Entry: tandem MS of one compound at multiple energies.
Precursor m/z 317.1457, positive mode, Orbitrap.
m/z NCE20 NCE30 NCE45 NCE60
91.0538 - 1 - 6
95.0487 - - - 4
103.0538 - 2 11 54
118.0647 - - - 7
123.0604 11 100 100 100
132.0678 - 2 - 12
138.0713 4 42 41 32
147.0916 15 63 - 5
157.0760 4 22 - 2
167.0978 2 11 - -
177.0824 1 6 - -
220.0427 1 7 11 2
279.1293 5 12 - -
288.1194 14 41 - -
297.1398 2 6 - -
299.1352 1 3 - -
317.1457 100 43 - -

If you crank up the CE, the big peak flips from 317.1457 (C18H19F2N2O+) to 123.0604 (C8H8F+).
Question: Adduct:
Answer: [M+H]+
Question: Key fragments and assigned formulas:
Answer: 288.1194 C17H16F2NO+; 279.1293 C18H16FN2+; 167.0978 C9H12FN2+; 157.0760 C10H9N2+; 147.0916 C9H11N2+; 138.0713 C8H9FN+; 132.0678 C8H8N2+; 123.0604 C8H8F+
Question: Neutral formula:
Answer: C18H18F2N2O
Question: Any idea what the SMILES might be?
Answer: CC(C(=O)Nc1ccc2c(c1F)CCNC2)c1ccccc1F
